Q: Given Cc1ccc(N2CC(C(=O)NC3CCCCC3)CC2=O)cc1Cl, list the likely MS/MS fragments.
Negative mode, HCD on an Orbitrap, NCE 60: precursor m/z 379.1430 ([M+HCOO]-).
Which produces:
mass/charge  I
44.9978      100
146.9610     6
152.1077     7
180.1025     22
